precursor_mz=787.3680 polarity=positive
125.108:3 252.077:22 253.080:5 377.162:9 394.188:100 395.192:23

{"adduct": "[2M+H]+", "formula": "C21H23N5O3", "fragments": "394.188 C21H24N5O3+; 377.162 C21H21N4O3+; 252.077 C14H10N3O2+", "rdbe": "13", "smiles": "Cn1c(=O)[nH]c2ncc(-c3cccc(C(=O)N4CCCC(CC(N)=O)C4)c3)cc21", "instrument": "Bruker timsTOF Pro 2", "collision_energy": "40 eV", "ccs": "276.7"}
